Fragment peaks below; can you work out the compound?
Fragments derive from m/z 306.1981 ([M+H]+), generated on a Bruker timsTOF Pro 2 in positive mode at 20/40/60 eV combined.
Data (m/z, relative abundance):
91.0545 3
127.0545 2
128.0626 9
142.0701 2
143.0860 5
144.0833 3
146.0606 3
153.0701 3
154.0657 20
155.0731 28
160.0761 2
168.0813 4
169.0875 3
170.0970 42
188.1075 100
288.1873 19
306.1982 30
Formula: C17H24FN3O. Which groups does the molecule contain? amide; secondary amine; aniline nitrogen; benzene ring; pyrrolidine. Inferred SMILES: Cc1ccc(N2CCCC2)c(C(=O)NCC2CC(F)CN2)c1.
